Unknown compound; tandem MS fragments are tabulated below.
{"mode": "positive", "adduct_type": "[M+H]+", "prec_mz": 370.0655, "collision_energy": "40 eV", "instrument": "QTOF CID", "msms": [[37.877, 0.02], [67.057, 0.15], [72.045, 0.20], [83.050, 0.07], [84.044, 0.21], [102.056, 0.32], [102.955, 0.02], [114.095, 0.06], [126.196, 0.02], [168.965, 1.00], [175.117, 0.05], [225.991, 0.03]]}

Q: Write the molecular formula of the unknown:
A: C16H20BrNO4
Q: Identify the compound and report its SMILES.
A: O=C(O)CCN(C(=O)Cc1ccc(Br)cc1)C1CCOCC1
